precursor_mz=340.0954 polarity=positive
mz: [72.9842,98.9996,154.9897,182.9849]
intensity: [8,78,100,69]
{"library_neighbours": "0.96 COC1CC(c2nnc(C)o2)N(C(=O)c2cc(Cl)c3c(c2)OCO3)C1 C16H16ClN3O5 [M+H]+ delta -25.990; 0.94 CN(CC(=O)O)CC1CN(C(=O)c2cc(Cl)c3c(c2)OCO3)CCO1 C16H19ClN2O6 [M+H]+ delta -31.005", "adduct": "[M+H]+", "formula": "C16H18ClNO5", "smiles": "O=C(O)CCC1CCCN(C(=O)c2cc(Cl)c3c(c2)OCO3)C1", "instrument": "Bruker timsTOF Pro 2", "collision_energy": "60 eV", "ccs": "175.7"}
